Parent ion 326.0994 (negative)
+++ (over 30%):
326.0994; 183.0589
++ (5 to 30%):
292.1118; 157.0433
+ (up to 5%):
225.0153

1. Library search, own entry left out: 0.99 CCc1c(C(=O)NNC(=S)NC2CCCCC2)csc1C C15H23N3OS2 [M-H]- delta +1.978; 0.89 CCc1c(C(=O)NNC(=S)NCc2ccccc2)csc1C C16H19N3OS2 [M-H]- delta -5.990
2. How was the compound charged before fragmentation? [M-H]-
3. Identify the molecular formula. C14H21N3O2S2
4. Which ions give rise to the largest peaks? 225.0153 C9H9N2OS2-, 183.0589 C8H11N2OS-, 157.0433 C6H9N2OS-
5. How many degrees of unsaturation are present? 6
6. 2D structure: CCc1c(C(=O)NNC(=S)NCC2CCCO2)csc1C
7. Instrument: Orbitrap ID-X
8. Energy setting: NCE 20
